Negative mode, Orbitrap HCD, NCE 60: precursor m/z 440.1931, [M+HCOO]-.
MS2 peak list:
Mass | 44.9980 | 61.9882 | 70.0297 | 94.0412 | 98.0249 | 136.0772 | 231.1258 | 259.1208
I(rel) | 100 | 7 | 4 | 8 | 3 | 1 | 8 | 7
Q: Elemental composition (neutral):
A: C21H25N5O3
Q: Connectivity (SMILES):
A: COc1ccccc1N1CC(C(=O)NC2CCCN(c3ncccn3)C2)CC1=O
